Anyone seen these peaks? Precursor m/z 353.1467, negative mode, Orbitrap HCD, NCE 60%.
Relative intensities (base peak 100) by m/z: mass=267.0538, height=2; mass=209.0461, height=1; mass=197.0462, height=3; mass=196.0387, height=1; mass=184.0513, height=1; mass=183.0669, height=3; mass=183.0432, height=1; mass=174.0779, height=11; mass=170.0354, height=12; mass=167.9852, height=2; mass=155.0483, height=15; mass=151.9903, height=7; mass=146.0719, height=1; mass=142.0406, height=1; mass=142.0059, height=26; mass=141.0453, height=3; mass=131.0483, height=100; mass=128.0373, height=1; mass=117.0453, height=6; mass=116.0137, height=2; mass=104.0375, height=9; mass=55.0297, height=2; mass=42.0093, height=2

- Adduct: [M-H]-
- So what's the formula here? C16H18N8O2
- Proposed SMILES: Cn1nnnc1-c1cccc(NC(=O)c2cn(CC3(C)COC3)nn2)c1
